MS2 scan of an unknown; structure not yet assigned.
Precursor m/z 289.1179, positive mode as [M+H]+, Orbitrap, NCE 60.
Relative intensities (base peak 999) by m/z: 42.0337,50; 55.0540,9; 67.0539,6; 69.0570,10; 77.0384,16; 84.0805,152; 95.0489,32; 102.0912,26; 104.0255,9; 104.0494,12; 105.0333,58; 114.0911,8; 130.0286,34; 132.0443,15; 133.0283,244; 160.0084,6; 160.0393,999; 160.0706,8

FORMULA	C15H16N2O4
SMILES	CCC1(O)CN(C(=O)CN2C(=O)c3ccccc3C2=O)C1
